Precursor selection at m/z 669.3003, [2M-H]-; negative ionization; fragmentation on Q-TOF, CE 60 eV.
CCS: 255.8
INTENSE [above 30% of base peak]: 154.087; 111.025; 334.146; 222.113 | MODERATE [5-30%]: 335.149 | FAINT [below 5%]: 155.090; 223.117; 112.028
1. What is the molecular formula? C18H22FNO4
2. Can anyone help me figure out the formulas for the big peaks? 334.146 C18H21FNO4-; 154.087 C8H12NO2-; 111.025 C6H4FO-
3. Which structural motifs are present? carboxylic acid, amide, benzene ring, piperidine, aryl fluoride
4. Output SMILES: O=C(O)C1CC12CCN(C(=O)CCCOc1cccc(F)c1)CC2
